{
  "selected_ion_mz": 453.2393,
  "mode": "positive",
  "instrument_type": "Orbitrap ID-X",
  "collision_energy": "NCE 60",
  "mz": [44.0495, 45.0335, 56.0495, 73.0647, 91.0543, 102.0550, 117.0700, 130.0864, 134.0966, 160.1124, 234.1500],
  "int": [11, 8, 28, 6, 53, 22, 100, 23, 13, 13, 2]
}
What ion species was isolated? [M+H]+
Possible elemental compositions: C17H34F2N8S2 (+1.0 ppm), C26H32N2O5 (+2.0 ppm), C21H38FO7P (-4.2 ppm); 68 CHNOPSFCl formulas within 5 ppm
What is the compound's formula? C26H32N2O5
Putative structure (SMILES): CCOC(=O)C(CCc1ccccc1)NC(C)C(=O)N(CC(=O)O)C1Cc2ccccc2C1
Compound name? Delapril
